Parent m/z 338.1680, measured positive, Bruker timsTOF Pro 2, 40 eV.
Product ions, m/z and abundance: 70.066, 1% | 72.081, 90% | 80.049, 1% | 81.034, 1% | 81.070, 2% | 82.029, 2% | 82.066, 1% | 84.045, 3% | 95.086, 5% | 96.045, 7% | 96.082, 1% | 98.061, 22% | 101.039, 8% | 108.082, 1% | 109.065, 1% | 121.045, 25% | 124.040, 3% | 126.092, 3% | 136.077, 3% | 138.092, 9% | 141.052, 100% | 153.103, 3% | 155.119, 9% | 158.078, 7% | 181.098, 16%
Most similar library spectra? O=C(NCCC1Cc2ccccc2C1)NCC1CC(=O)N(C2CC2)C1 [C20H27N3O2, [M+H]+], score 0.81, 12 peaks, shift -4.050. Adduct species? [M+H]+. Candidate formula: C17H21F2N3O2. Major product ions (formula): 181.098 C9H13N2O2+; 158.078 C8H10F2N+; 155.119 C8H15N2O+; 141.052 C8H7F2+; 138.092 C8H12NO+; 98.061 C5H8NO+; 96.045 C5H6NO+; 72.081 C4H10N+. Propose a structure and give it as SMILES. O=C(NCCc1cc(F)ccc1F)NCC1CC(=O)N(C2CC2)C1.
